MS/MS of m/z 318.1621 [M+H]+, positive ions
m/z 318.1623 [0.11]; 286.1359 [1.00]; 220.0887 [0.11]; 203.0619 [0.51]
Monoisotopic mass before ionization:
317.1540
Possible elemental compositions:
C10H20FN9S (+0.6 ppm), C18H24NO2P (+1.1 ppm), C17H20FN3O2 (+2.7 ppm); 31 CHNOPSFCl formulas within 10 ppm
Deduce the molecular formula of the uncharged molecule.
C17H20FN3O2
Assign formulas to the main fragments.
286.1359 C16H17FN3O+; 220.0887 C11H11FN3O+; 203.0619 C11H8FN2O+
What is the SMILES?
COC1CCCC1NC(=O)c1cc(-c2ccc(F)cc2)n(C)n1
Instrument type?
Bruker timsTOF Pro 2
Energy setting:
20 eV
CCS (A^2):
177.7
